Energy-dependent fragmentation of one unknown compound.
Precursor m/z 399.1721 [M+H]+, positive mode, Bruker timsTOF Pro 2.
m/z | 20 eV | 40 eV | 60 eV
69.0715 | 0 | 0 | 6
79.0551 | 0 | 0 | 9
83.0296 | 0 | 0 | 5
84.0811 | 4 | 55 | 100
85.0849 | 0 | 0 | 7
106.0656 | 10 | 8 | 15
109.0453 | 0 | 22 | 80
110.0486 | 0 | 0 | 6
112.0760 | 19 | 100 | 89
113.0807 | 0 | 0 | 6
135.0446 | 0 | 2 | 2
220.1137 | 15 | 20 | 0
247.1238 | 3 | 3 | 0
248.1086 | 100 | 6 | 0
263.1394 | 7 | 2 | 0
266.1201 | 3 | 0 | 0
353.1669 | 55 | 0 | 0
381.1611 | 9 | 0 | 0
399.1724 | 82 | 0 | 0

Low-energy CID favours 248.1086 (C14H15FNO2+), whereas high-energy CID favours 84.0811 (C5H10N+).
- Which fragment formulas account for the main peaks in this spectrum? 353.1669 C21H22FN2O2+, 248.1086 C14H15FNO2+, 220.1137 C13H15FNO+, 112.0760 C6H10NO+, 109.0453 C7H6F+, 106.0656 C7H8N+, 84.0811 C5H10N+
- Based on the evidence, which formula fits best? C22H23FN2O4
- Connectivity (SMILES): O=C(NC(C(=O)O)c1ccccc1)C1CCCN(C(=O)Cc2ccc(F)cc2)C1
